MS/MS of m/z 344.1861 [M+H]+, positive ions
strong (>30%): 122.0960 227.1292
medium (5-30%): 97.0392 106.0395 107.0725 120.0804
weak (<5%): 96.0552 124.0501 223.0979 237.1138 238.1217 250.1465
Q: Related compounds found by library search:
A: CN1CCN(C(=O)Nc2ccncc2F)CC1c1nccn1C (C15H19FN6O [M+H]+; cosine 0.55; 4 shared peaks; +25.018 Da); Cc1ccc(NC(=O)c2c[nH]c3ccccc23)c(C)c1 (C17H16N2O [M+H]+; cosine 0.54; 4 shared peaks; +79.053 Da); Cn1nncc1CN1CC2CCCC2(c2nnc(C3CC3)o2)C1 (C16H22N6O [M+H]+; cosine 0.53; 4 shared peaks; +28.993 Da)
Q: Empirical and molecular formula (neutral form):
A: C21H21N5
Q: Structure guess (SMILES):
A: Cc1ccc(Nc2c(-c3ccc(N(C)C)cc3)nc3ncccn23)cc1
Q: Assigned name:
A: 2-[4-(dimethylamino)phenyl]-N-(4-methylphenyl)imidazo[1,2-a]pyrimidin-3-amine
Q: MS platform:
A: Orbitrap ID-X
Q: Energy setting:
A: NCE 60%
